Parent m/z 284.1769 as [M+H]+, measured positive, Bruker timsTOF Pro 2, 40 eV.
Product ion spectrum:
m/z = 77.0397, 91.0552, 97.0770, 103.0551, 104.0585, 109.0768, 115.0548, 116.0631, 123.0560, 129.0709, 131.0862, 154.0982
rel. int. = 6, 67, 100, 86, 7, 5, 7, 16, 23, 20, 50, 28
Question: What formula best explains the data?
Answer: C17H21N3O
Question: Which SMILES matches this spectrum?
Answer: Cc1cnn(C)c1C(=O)N(C)CC1(c2ccccc2)CC1
